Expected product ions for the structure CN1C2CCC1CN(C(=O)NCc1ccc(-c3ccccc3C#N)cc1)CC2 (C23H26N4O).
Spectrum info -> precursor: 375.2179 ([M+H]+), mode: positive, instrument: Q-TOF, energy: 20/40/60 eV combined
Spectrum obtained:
99.0557 [7.0] 111.0557 [12.9] 113.0714 [6.0] 125.0715 [7.2] 141.1391 [6.7] 167.1183 [100.0] 192.0812 [14.6] 375.2186 [95.7]
Ion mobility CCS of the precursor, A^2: 185.3
